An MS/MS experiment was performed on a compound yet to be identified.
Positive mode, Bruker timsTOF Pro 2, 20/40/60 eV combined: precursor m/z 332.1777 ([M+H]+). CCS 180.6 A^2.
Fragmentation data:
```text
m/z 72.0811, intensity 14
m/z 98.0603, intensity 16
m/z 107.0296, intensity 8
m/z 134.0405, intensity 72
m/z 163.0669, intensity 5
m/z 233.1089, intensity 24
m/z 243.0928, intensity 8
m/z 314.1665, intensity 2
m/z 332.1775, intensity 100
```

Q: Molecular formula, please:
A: C18H22FN3O2
Q: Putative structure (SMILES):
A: N#Cc1ccc(F)c(CN2CCCC(O)(C(=O)N3CCCC3)C2)c1
